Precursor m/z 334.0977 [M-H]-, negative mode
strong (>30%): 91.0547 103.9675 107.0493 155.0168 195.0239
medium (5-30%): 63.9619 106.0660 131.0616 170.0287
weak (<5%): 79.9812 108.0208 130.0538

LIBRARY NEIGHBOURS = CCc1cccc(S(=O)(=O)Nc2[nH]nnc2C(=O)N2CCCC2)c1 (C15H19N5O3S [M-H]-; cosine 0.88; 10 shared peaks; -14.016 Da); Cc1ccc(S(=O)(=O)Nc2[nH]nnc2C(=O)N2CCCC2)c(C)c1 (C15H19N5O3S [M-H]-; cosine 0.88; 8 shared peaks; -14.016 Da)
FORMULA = C14H17N5O3S
PRECURSOR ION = C14H16N5O3S-
SMILES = Cc1cccc(S(=O)(=O)Nc2[nH]nnc2C(=O)N2CCCC2)c1
INSTRUMENT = Bruker timsTOF Pro 2
COLLISION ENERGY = 60 eV
CCS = 176.7
